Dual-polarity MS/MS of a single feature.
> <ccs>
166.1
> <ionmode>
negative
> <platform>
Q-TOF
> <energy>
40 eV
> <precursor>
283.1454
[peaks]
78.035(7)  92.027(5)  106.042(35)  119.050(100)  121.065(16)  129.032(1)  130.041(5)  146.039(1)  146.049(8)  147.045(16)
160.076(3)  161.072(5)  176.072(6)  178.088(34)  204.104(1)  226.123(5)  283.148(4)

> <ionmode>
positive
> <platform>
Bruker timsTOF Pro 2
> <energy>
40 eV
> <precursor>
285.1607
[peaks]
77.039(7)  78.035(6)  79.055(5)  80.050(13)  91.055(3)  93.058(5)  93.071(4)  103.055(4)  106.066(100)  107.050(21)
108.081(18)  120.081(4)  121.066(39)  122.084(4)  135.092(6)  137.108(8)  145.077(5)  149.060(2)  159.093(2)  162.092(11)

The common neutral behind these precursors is 284.1527 from 283.1454 as [M-H]-; 284.1534 from 285.1607 as [M+H]+.
formula	C17H20N2O2
fragments	from the [M+H]+ precursor, 121.066 C8H9O+; 108.081 C7H10N+; 107.050 C7H7O+; 106.066 C7H8N+; 80.050 C5H6N+
smiles	CC(c1cccnc1)N(C)C(=O)CCc1cccc(O)c1
